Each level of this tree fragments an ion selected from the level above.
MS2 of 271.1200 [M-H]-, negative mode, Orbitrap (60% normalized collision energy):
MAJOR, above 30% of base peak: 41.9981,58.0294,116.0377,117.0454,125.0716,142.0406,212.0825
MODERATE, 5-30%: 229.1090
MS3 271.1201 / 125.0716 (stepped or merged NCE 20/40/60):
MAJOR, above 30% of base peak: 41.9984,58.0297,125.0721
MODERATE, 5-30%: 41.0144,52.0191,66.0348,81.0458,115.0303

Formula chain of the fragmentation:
C14H15N4O2-, minus C8H6N2O gives C6H9N2O-
- Formula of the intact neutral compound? C14H16N4O2
- Compound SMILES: C(=O)(c1ccc2nc[nH]c2c1)N1CCC(NC(C)=O)C1
